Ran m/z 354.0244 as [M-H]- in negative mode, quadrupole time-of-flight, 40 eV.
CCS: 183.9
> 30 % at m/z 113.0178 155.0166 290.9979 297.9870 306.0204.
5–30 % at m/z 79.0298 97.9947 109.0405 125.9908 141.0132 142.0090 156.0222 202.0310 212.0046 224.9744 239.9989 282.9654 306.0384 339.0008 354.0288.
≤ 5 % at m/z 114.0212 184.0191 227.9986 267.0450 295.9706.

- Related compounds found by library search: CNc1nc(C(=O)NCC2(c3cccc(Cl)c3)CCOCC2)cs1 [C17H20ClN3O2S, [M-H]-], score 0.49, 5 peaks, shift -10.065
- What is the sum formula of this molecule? C15H15Cl2N3OS
- Major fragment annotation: 282.9654 C12H7Cl2NOS-; 113.0178 C4H5N2S-; 97.9947 C3H2N2S-
- Identify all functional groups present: amide, benzene ring, thiazole, aryl chloride
- Top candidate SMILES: CNc1nc(C(=O)N2CCc3cc(Cl)c(Cl)cc3C2C)cs1
- Give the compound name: 4-(6,7-dichloro-1-methyl-1,2,3,4-tetrahydroisoquinoline-2-carbonyl)-N-methyl-1,3-thiazol-2-amine
